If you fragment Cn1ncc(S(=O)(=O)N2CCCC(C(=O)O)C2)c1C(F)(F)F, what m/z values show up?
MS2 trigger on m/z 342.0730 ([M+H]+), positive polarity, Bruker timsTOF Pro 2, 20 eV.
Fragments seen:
213.000 : 5%
242.016 : 8%
242.021 : 6% (C6H7F3N3O2S+)
243.019 : 9%
244.110 : 5%
296.068 : 100% (C10H13F3N3O2S+)
298.069 : 5%
324.062 : 29% (C11H13F3N3O3S+)
CCS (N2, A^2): 160.4
